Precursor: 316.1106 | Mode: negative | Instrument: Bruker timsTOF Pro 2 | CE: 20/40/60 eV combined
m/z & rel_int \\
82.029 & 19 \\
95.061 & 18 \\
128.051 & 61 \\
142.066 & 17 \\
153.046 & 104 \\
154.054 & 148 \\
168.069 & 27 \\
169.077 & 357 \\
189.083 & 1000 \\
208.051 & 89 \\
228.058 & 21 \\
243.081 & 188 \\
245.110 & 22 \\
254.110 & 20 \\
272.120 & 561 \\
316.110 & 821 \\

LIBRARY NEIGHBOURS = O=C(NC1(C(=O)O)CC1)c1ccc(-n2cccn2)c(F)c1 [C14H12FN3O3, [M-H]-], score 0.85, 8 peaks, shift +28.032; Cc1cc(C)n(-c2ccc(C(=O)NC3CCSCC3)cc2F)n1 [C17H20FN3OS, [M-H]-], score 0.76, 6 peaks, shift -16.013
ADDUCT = [M-H]-
NEUTRAL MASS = 317.1176
FORMULA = C16H16FN3O3
NEUTRAL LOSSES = CO2 (carbon dioxide) to 272.120
SMILES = Cc1cc(C)n(-c2ccc(C(=O)NC3(C(=O)O)CC3)cc2F)n1
